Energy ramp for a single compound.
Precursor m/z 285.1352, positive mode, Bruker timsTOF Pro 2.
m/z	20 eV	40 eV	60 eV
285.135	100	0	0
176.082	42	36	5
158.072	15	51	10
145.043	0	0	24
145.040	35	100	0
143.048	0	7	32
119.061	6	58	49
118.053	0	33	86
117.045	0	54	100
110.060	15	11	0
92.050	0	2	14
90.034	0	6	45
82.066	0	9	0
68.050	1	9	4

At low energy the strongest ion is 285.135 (C15H17N4O2+), but at high energy 117.045 (C7H5N2+) outgrows it.
- Ionized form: [M+H]+
- Which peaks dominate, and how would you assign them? 176.082 C9H10N3O+; 158.072 C9H8N3+; 145.040 C8H5N2O+; 119.061 C7H7N2+; 118.053 C7H6N2+; 117.045 C7H5N2+; 110.060 C6H8NO+; 92.050 C6H6N+
- Based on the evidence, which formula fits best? C15H16N4O2
- Canonical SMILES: C(=O)(c1ccc2[nH]cnc2c1)N(C)Cc1c(C)noc1C
